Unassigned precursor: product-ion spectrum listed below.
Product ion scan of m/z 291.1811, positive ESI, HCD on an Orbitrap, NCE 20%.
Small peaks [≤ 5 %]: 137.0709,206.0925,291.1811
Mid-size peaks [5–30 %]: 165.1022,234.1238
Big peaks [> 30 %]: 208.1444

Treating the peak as [M+H]+ leaves a neutral of 291.1811 - 1.0073 = 290.1738 Da.
The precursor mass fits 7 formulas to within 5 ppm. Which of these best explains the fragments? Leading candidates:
C10H23ClN8 +1.4 ppm, 100%
C15H22N4O2 -1.6 ppm, 100%
C8H19FN10O +3.8 ppm, 87%
C8H22N10S -3.9 ppm, 13%
Fragment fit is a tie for C15H22N4O2 and C10H23ClN8. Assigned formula C15H22N4O2 (-1.6 ppm, RDBE 7).
Interpreting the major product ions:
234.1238 C12H16N3O2+, loss of C3H7N
208.1444 C11H18N3O+, loss of C4H5NO
165.1022 C9H13N2O+, loss of C6H10N2O
Substructure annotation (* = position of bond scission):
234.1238 *C(=O)N1CCN(c2cccc(OCC)n2)CC1
208.1444 *N1CCN(c2cccc(OCC)n2)CC1
Identified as CCOc1cccc(N2CCN(C(=O)NC3CC3)CC2)n1 (molecular formula C15H22N4O2).
